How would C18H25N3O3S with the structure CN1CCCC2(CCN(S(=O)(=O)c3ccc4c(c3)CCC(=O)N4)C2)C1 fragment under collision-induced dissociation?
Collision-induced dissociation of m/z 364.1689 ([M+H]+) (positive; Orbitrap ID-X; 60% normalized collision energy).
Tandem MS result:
Intense (above 30% of base peak): 58.0651 / 82.0651 / 96.0807 / 110.0964 / 111.1042 / 112.1121 / 118.0651 / 146.0601 / 162.0550 / 164.0706 / 174.0663 / 210.0222.
